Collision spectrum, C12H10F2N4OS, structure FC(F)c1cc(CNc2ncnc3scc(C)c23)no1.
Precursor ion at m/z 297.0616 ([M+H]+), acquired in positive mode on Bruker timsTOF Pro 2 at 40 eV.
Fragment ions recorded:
297.062 [0.022] = C12H11F2N4OS+ | 205.055 [0.026] | 178.044 [1.000] = C8H8N3S+ | 166.044 [0.065] = C7H8N3S+ | 165.036 [0.034] | 150.025 [0.543] = C7H6N2S+ | 149.017 [0.122] = C7H5N2S+ | 138.025 [0.029] | 132.026 [0.039] = C5H4F2NO+ | 124.022 [0.034]
